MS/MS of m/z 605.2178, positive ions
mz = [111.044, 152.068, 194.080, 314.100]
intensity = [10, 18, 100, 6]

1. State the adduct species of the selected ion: [2M+Na]+
2. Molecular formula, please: C12H21NO5S
3. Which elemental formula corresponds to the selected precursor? C24H42N2NaO10S2+
4. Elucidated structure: CC(C)(C)S(=O)(=O)CC(=O)N1CCC(C(=O)O)CC1
5. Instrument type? Bruker timsTOF Pro 2
6. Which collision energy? 60 eV
7. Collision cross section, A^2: 227.2
